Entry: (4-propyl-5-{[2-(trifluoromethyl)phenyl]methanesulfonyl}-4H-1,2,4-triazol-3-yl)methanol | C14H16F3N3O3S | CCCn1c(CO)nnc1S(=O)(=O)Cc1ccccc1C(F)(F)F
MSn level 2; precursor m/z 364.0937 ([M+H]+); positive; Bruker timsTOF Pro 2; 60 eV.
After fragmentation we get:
83.030 23
109.045 544 C7H6F+
119.030 49
128.050 68
139.036 66
151.036 43
152.046 63
159.042 999 C8H6F3+
172.056 37
186.053 51
192.062 20
Ion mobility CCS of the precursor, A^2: 172.4
